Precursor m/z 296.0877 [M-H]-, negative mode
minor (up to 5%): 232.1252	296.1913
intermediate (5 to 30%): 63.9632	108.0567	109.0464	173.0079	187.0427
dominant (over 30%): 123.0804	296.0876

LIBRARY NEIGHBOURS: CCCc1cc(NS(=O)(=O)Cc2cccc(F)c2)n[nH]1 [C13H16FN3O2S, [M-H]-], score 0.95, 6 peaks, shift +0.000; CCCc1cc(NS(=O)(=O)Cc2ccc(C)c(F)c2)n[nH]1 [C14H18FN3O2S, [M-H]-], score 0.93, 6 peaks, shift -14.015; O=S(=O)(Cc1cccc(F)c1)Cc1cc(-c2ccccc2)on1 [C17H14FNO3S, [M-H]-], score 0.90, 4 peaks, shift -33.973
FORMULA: C13H16FN3O2S
FRAGMENTS: 187.0427 C6H9N3O2S-, 173.0079 C7H6FO2S-, 109.0464 C7H6F-
NAME: 1-(3-fluorophenyl)-N-[3-(propan-2-yl)-1H-pyrazol-5-yl]methanesulfonamide
SMILES: CC(C)c1cc(NS(=O)(=O)Cc2cccc(F)c2)[nH]n1
INSTRUMENT: Bruker timsTOF Pro 2
COLLISION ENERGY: 20/40/60 eV combined
CCS: 165.8
